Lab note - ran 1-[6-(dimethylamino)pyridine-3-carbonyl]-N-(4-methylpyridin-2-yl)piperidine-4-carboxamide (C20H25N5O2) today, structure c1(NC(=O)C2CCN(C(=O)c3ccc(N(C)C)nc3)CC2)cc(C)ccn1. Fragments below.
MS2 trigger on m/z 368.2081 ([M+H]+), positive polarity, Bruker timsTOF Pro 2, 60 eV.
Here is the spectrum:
[149.0714,100][C8H9N2O+] [121.0764,13][C7H9N2+] [106.0530,10][C6H6N2+] [94.0655,58][C6H8N+] [93.0576,7][C6H7N+] [92.0499,6][C6H6N+] [79.0422,10][C5H5N+]
